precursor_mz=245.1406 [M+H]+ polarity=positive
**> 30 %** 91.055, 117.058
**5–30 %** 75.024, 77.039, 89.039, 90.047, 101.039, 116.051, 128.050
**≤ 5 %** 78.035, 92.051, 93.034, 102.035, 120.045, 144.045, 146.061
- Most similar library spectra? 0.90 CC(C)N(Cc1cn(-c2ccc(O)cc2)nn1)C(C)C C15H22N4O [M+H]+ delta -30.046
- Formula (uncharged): C13H16N4O
- Peak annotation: 93.034 C6H5O+, 77.039 C6H5+, 75.024 C6H3+
- What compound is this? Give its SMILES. c1(CNCC2CC2)cn(-c2ccc(O)cc2)nn1
- Instrument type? Bruker timsTOF Pro 2
- CE: 60 eV
- Collision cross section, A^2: 164.5
